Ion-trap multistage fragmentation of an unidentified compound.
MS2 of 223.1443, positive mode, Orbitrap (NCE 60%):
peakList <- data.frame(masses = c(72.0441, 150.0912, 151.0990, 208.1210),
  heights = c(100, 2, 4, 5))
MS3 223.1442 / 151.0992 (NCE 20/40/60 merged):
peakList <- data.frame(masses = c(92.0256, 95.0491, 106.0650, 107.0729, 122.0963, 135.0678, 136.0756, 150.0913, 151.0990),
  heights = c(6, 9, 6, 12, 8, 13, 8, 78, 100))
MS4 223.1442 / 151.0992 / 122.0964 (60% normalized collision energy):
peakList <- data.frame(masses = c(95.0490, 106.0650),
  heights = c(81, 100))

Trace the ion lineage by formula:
C12H19N2O2+, minus C3H6NO gives C9H13NO+, minus CHO gives C8H12N+
1. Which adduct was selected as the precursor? [M]+
2. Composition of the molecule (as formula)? C12H19N2O2+
3. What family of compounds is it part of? Phenoxy compounds
4. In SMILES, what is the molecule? CN(C)C(=O)Oc1cccc([N+](C)(C)C)c1
5. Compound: Neostigmine
